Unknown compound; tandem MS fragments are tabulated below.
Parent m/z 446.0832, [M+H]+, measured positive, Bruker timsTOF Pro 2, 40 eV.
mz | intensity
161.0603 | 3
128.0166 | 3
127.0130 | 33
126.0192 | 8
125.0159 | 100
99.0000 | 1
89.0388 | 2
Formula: C22H20ClNO5S
Smiles: Cc1ccc2c(=O)cc(C(=O)N(Cc3ccccc3Cl)C3CCS(=O)(=O)C3)oc2c1
